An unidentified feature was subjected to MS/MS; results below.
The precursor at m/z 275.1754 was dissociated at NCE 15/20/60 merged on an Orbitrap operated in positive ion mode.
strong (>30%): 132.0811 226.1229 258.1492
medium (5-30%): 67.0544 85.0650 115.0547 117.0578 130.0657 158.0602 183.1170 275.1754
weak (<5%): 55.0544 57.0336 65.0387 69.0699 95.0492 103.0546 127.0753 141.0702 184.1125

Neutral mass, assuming [M+H]+: 275.1754 - 1.0073 = 274.1681 Da.
5 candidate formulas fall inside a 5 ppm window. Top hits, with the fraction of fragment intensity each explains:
C16H22N2O2 0.0 ppm, 86%
C9H22N8S -2.5 ppm, 35%
C11H23ClN6 +3.1 ppm, 38%
C13H23FN2O3 -4.2 ppm, 15%
C11H22F4N2O +4.7 ppm, 28%
m/z 85.0650 cannot arise from C11H23ClN6, but from C16H22N2O2 it is readily C5H9O+.
Looks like C16H22N2O2 is the answer: fragments fit, 0.0 ppm, RDBE 7.
Proposed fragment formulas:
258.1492 C16H20NO2+, loss of ammonia (H3N)
226.1229 C15H16NO+, loss of CH7NO
158.0602 C10H8NO+, loss of C6H15NO
132.0811 C9H10N+, loss of C7H13NO2
130.0657 C9H8N+, loss of C7H15NO2
117.0578 C8H7N+, loss of C8H16NO2
115.0547 C9H7+, loss of C7H16N2O2
85.0650 C5H9O+, loss of C11H14N2O
67.0544 C5H7+, loss of C11H16N2O2
Portions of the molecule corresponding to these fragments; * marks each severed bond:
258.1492 *C1c2ccccc2CC1NC(=O)CC1(OC)CCC1
226.1229 *C1c2ccccc2CC1NC(=O)CC1(*)CCC1
158.0602 *C(=O)NC1Cc2ccccc2C1*
132.0811 *C1Cc2ccccc2C1N
The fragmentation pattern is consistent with COC1(CC(=O)NC2Cc3ccccc3C2N)CCC1, formula C16H22N2O2.
